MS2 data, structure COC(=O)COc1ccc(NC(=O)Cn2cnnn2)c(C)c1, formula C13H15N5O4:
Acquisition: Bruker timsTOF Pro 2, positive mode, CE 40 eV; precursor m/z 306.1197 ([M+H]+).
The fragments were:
m/z 91.055 intensidad 26.6 (C7H7+)
m/z 93.070 intensidad 16.3 (C7H9+)
m/z 106.065 intensidad 36.5 (C7H8N+)
m/z 118.065 intensidad 69.9 (C8H8N+)
m/z 120.069 intensidad 17.3
m/z 120.081 intensidad 55.3 (C8H10N+)
m/z 131.061 intensidad 100.0
m/z 133.077 intensidad 36.0
m/z 134.061 intensidad 23.1 (C8H8NO+)
m/z 135.067 intensidad 20.3
m/z 146.061 intensidad 49.1 (C9H8NO+)
m/z 148.063 intensidad 85.0
m/z 148.077 intensidad 26.9 (C9H10NO+)
m/z 161.072 intensidad 38.4
m/z 204.064 intensidad 18.9
m/z 221.092 intensidad 28.1
CCS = 160.4
